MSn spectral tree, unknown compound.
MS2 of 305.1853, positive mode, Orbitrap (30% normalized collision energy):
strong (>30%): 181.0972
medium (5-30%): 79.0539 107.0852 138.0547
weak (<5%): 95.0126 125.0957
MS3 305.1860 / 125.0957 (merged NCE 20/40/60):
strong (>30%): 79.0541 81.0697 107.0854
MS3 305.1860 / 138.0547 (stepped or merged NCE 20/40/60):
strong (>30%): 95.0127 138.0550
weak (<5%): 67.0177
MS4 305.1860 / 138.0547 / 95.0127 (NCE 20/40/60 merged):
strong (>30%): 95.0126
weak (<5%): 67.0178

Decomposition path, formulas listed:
C17H25N2O3+, minus C9H12N2O2 gives C8H13O+
C17H25N2O3+, minus C10H17NO gives C7H8NO2+, minus C2H5N gives C5H3O2+
Question: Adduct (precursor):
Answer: [M+H]+
Question: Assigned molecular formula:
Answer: C17H24N2O3
Question: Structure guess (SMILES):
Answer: O=C(CCC1CCCC1)N1CCN(C(=O)c2ccco2)CC1
